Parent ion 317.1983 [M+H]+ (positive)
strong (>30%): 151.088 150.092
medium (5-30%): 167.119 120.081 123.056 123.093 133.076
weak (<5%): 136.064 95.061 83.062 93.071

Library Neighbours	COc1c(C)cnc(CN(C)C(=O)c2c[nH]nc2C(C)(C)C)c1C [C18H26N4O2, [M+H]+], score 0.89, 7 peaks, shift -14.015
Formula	C17H24N4O2
Precursor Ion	C17H25N4O2+
Fragments	167.119 C9H15N2O+; 151.088 C8H11N2O+; 150.092 C9H12NO+; 136.064 C7H8N2O+; 133.076 C8H9N2+; 123.093 C7H11N2+; 123.056 C6H7N2O+; 120.081 C8H10N+
Smiles	COc1c(C)cnc(CNC(=O)c2c(C)n[nH]c2C(C)C)c1C
Instrument	Bruker timsTOF Pro 2
Collision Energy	40 eV
Ccs	181.2
